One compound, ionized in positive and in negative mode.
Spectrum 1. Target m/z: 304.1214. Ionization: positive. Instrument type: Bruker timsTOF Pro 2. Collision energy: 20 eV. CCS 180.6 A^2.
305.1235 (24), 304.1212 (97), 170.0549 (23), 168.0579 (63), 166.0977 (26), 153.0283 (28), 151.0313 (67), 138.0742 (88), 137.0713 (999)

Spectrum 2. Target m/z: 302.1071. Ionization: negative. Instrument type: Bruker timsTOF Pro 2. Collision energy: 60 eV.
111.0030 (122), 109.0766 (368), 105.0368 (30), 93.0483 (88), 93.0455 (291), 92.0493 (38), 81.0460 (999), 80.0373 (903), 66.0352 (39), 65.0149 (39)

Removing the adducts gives 303.1141 from 304.1214 as [M+H]+; 303.1144 from 302.1071 as [M-H]-.
So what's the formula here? C16H18ClN3O. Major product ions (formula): from the [M-H]- precursor, 109.0766 C6H9N2-, 93.0455 C5H5N2-, 81.0460 C4H5N2-, 80.0373 C4H4N2-, 66.0352 C4H4N-. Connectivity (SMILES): CCCc1cc(C(=O)NC2CC2c2ccc(Cl)cc2)[nH]n1. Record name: N-[(1R,2S)-2-(4-chlorophenyl)cyclopropyl]-3-propyl-1H-pyrazole-5-carboxamide.
